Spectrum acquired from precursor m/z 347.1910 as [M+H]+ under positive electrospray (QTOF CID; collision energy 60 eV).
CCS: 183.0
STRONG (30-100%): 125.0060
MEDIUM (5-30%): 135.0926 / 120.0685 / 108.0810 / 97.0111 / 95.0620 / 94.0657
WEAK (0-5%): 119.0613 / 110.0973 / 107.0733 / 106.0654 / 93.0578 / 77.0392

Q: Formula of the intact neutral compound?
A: C18H26N4OS
Q: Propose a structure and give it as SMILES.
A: Cc1ccc(C(=O)N(C)CC2CCCN(C)C2c2cnn(C)c2)s1
Q: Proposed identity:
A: N,5-dimethyl-N-{[(2R,3S)-1-methyl-2-(1-methyl-1H-pyrazol-4-yl)piperidin-3-yl]methyl}thiophene-2-carboxamide
